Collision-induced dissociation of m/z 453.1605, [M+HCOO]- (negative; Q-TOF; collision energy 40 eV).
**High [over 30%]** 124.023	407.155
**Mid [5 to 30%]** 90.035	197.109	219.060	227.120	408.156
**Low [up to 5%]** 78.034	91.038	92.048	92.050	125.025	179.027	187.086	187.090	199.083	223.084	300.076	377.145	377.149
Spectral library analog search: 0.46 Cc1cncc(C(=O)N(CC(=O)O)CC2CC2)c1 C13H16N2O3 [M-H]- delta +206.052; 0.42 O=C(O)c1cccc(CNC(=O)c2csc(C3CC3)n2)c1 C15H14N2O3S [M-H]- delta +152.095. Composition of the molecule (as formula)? C22H24N4O2S. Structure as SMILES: O=C(NCc1nc(C2CC2)cs1)C1CCOC1c1cnn(Cc2ccccc2)c1. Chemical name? (2S,3S)-2-(1-benzyl-1H-pyrazol-4-yl)-N-[(4-cyclopropyl-1,3-thiazol-2-yl)methyl]oxolane-3-carboxamide.
